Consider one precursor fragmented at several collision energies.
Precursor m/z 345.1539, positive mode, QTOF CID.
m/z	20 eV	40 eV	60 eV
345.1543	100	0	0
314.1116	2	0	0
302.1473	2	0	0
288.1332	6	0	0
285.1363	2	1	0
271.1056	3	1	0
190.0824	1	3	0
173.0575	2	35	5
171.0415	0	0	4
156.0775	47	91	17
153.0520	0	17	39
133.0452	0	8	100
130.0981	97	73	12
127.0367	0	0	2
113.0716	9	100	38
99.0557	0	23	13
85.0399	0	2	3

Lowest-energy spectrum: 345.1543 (C15H20F3N4O2+) on top. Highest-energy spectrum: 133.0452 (C9H6F+) on top.
Which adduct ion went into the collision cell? [M+H]+
Annotate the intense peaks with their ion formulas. 173.0575 C9H8F3+, 156.0775 C6H10N3O2+, 133.0452 C9H6F+, 130.0981 C5H12N3O+, 113.0716 C5H9N2O+, 99.0557 C4H7N2O+
Assigned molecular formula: C15H19F3N4O2
Best-matching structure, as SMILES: C(Cc1ccc(C(F)(F)F)cc1)NC(=O)N1CC(NC(=O)NC)C1
